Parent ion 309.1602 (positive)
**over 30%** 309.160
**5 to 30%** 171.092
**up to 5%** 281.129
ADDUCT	[M+H]+
FORMULA	C19H20N2O2
PRECURSOR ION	C19H21N2O2+
FRAGMENTS	171.092 C11H11N2+
CLASS	Benzene and substituted derivatives / Methoxybenzenes
NAME	Gts-21
SMILES	COc1ccc(C=C2CCCN=C2c2cccnc2)c(OC)c1
INSTRUMENT	Orbitrap ID-X
COLLISION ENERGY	NCE 20
